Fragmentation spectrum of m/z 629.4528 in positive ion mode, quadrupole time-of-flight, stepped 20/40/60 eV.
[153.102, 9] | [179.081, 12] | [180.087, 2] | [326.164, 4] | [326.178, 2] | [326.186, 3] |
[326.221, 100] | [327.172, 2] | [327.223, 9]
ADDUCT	[2M+Na]+
FORMULA	C18H29N3O
PRECURSOR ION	C36H58N6NaO2+
SMILES	CCN1CCC(N(C)C(=O)CC(N)c2ccccc2)C(C)C1
